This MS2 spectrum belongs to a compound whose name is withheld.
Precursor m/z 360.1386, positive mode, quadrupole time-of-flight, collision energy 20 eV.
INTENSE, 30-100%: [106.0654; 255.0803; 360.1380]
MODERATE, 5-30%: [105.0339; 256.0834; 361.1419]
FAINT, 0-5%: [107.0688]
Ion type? [M+H]+. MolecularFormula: C18H21N3O3S. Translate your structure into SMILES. CC(c1cccnc1)N(C)S(=O)(=O)C1CN(C(=O)c2ccccc2)C1.
